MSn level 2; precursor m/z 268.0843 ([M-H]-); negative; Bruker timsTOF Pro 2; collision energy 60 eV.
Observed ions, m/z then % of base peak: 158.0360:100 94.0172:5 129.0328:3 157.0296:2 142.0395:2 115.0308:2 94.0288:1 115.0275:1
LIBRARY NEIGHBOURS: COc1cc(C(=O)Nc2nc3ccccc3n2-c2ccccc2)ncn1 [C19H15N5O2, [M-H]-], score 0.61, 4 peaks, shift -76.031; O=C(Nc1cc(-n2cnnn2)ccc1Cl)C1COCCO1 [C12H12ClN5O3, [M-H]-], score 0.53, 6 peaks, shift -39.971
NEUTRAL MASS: 269.0913
CANDIDATE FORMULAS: C13H11N5O2 (+1.1 ppm), C11H16N3O3P (-5.0 ppm), C9H19NO6S (-6.4 ppm), C7H13F2N5O4 (-7.4 ppm); 20 CHNOPSFCl formulas within 10 ppm
FORMULA: C13H11N5O2
PRECURSOR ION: C13H10N5O2-
FRAGMENTS: 158.0360 C8H4N3O-
SMILES: COc1cc(C(=O)Nc2nc3ccccc3[nH]2)ncn1
NAME: N-(1H-1,3-benzodiazol-2-yl)-6-methoxypyrimidine-4-carboxamide
